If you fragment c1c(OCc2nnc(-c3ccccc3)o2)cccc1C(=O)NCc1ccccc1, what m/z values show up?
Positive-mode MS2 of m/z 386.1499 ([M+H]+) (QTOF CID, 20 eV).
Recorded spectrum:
91.055 87
159.056 2
250.110 6
279.077 80
297.088 2
369.123 8
386.151 100
CCS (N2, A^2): 197.4
